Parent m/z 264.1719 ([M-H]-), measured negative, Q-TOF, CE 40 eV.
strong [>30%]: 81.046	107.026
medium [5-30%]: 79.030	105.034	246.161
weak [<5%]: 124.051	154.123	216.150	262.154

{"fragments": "107.026 C5H3N2O-; 81.046 C4H5N2-; 79.030 C4H3N2-", "formula": "C14H23N3O2", "rdbe": "5", "groups": "amide; alcohol; pyrazole", "smiles": "CC(CO)(NC(=O)Cc1ccn[nH]1)C1CCCCC1", "name": "N-(2-cyclohexyl-1-hydroxypropan-2-yl)-2-(1H-pyrazol-5-yl)acetamide"}
